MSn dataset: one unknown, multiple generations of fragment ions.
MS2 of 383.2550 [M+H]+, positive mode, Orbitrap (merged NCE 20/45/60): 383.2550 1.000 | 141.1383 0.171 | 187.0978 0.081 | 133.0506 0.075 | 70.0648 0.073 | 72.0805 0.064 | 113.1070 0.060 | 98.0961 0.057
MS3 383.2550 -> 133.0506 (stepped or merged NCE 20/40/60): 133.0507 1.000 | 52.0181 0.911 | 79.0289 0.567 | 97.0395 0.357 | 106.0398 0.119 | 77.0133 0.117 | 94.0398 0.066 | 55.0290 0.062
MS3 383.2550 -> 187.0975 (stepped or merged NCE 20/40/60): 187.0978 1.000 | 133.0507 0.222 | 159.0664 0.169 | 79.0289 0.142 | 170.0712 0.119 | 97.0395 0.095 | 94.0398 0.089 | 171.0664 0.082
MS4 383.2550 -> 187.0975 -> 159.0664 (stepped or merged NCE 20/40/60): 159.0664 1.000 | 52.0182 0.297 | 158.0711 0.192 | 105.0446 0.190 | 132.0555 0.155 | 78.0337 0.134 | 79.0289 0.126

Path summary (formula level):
C21H31N6O+ -(C15H26N2O)-> C6H5N4+
C21H31N6O+ -(C11H20N2O)-> C10H11N4+ -(C2H4)-> C8H7N4+
Formula: C21H30N6O
Smiles: CC(C)N1CCN(CC#CCOC2CCN(c3nccnc3C#N)CC2)CC1
